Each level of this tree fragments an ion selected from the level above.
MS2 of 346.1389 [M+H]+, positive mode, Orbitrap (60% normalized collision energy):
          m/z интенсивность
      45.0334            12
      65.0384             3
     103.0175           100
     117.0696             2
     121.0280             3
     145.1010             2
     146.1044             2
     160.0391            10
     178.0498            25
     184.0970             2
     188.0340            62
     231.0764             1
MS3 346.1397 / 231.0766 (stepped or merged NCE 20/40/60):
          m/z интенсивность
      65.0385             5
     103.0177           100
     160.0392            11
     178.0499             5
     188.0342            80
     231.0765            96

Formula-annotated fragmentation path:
C17H20N3O5+, minus C5H9NO2 gives C12H11N2O3+
Give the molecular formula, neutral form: C17H19N3O5
Compound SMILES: COCC(=O)N1CCN(C(=O)c2ccc3c(c2)C(=O)N(C)C3=O)CC1
